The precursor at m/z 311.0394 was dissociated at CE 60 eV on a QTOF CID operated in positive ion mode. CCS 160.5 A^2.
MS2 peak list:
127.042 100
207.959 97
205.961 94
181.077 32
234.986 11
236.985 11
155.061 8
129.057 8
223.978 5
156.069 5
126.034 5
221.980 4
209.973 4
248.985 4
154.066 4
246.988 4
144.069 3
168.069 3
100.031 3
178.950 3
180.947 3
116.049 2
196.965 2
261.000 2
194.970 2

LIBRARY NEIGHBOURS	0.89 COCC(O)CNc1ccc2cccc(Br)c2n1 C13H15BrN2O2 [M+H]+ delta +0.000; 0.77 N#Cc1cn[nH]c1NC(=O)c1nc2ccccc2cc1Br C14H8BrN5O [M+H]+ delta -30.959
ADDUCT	[M+H]+
FORMULA	C13H15BrN2O2
FRAGMENTS	234.986 C10H8BrN2+; 205.961 C9H5BrN+; 181.077 C12H9N2+; 156.069 C10H8N2+; 155.061 C10H7N2+; 129.057 C9H7N+; 127.042 C9H5N+; 126.034 C9H4N+
NAME	1-[(6-bromoquinolin-2-yl)amino]-3-methoxypropan-2-ol
SMILES	COCC(O)CNc1ccc2cc(Br)ccc2n1
